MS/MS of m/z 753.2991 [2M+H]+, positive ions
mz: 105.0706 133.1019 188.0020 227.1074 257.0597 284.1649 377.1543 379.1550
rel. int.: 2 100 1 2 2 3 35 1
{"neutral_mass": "376.1457", "formula": "C19H24N2O4S", "fragments": "284.1649 C18H22NO2+, 133.1019 C10H13+", "groups": "amide; sulfonamide; benzene ring; furan", "smiles": "CC(C)c1ccc(CN(C(=O)c2coc(S(=O)(=O)NC)c2)C2CC2)cc1", "instrument": "Bruker timsTOF Pro 2", "collision_energy": "40 eV", "ccs": "267.4"}
